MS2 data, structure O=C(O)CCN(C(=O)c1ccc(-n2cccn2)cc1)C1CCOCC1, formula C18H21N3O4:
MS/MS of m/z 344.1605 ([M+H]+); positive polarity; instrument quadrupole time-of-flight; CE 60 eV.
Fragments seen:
89.0391:19[C7H5+] 90.0346:6[C6H4N+] 102.0342:3[C7H4N+] 115.0543:9 116.0498:100[C8H6N+] 117.0466:31 142.0527:34[C9H6N2+] 143.0604:82[C9H7N2+] 171.0554:56[C10H7N2O+]
CCS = 183.8
